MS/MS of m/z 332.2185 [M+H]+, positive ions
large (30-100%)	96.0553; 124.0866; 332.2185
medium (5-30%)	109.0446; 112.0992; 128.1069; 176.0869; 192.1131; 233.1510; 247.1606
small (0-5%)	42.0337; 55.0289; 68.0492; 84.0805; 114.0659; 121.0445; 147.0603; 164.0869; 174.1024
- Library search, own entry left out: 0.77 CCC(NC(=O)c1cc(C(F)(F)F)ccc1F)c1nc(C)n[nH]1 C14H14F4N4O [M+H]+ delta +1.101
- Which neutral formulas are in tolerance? C21H27F2N (+0.2 ppm), C16H33N3S2 (-1.1 ppm), C16H25N7O (-2.5 ppm), C18H34ClNS (+3.5 ppm); 7 CHNOPSFCl formulas within 5 ppm
- Give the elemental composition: C16H25N7O
- Connectivity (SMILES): CCn1nc(C)c(CNCC2CCC(c3nc(C4CC4)n[nH]3)O2)n1
- Instrument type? Orbitrap ID-X
- CE: stepped or merged NCE 20/30/60
